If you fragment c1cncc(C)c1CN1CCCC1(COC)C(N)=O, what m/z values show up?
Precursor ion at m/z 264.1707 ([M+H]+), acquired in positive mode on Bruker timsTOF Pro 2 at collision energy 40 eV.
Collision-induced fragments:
(94.0658,83%) "C6H8N+"|(106.0658,100%) "C7H8N+"|(107.0731,51%) "C7H9N+"|(110.0606,14%) "C6H8NO+"|(114.0921,43%) "C6H12NO+"|(119.0606,17%) "C7H7N2+"|(121.0771,36%) "C7H9N2+"|(161.1082,22%) "C10H13N2+"
